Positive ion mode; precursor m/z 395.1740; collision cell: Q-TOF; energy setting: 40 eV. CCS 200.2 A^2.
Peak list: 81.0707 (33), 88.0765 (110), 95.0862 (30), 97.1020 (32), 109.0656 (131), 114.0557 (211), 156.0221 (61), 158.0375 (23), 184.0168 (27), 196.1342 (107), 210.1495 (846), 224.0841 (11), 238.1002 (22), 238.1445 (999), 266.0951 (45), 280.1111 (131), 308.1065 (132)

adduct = [M+H]+
neutral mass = 394.1659
precursor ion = C20H28ClN2O4+
fragments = 238.1445 C13H20NO3+; 210.1495 C12H20NO2+; 114.0557 C5H8NO2+
formula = C20H27ClN2O4
rdbe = 8
groups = amide; methoxy; benzene ring; morpholine; aryl chloride
smiles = COc1ccc(NC(=O)CC2(CC(=O)N3CCOCC3)CCCC2)cc1Cl
